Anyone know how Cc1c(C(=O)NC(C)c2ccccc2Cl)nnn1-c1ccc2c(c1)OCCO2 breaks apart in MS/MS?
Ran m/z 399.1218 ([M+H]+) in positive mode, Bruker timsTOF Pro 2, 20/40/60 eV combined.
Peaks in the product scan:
m/z         intensidad  asignación
===================================
261.099     100         C12H13N4O3+
139.032     69          C8H8Cl+
216.067     52
188.057     44
103.055     35          C8H7+
244.073     34
160.040     31
190.087     12
176.072     10
162.056     8
77.040      7           C6H5+
134.061     6           C8H8NO+
132.045     5           C8H6NO+
161.051     5
175.064     4
189.075     3
